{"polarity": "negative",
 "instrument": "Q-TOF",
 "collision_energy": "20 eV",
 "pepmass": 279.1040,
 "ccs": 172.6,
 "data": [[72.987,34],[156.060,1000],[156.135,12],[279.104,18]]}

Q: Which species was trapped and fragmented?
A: [M-H]-
Q: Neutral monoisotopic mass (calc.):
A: 280.1106
Q: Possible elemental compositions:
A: C11H16N6OS (+2.3 ppm), C15H20O3S (-7.3 ppm), C8H20N6OS2 (-9.7 ppm); 27 CHNOPSFCl formulas within 10 ppm
Q: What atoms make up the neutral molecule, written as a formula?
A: C11H16N6OS
Q: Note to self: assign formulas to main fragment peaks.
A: 156.060 C6H10N3S-
Q: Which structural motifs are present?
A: urea; pyrazole
Q: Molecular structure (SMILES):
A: CC(C)Cc1nnc(NC(=O)Nc2cnn(C)c2)s1
